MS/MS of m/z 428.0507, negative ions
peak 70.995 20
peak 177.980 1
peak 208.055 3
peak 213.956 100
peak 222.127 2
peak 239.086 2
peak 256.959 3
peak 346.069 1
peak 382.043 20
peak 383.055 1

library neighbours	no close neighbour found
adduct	[M+HCOO]-
formula	C16H18ClN3O2S2
neutral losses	CH2O2 (formic acid from the adduct) to 382.043
smiles	CCC(=O)N1CCC(NC(=O)Cc2csc(-c3ccc(Cl)s3)n2)C1
name	2-[2-(5-chlorothiophen-2-yl)-1,3-thiazol-4-yl]-N-(1-propanoylpyrrolidin-3-yl)acetamide
instrument	Bruker timsTOF Pro 2
collision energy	40 eV
ccs	205.2
